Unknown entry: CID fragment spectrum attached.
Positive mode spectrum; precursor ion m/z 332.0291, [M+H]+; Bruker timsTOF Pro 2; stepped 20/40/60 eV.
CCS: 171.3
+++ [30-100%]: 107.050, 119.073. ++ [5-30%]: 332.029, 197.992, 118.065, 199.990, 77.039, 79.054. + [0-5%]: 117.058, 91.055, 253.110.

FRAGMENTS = 197.992 C8H9BrN+, 119.073 C8H9N+, 118.065 C8H8N+, 107.050 C7H7O+, 77.039 C6H5+
DIAGNOSTIC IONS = 91.055 = benzyl/tropylium; 77.039 = phenyl
FORMULA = C16H14BrNO2
GROUPS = amide; phenol; benzene ring; aryl bromide
SMILES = O=C(Cc1cccc(O)c1)N1CCc2cc(Br)ccc21
